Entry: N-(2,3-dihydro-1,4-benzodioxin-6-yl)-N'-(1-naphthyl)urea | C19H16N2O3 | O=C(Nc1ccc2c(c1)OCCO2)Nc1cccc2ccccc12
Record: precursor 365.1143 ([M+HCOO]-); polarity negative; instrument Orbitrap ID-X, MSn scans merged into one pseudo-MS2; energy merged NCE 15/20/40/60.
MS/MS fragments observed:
Major (>30%): [142.0660 [C10H8N-] 122.0247 [C6H4NO2-]]
Moderate (5-30%): [319.1087 [C19H15N2O3-] 150.0559 [C8H8NO2-] 94.0298 [C5H4NO-]]
Minor (<5%): [140.0506 [C10H6N-] 41.9984 [CNO-]]
